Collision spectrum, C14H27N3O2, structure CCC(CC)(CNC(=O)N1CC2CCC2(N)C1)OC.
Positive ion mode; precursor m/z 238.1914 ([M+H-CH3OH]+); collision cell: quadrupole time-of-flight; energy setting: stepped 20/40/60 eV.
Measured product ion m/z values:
strong (>30%): 79.0549 97.0401 139.0870 156.1131 238.1920
medium (5-30%): 77.0390 85.0403 94.0665 96.0811 113.1079
weak (<5%): 70.0299 80.0499 81.0581 82.0656 83.0861 100.1124 221.1660
CCS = 157.6
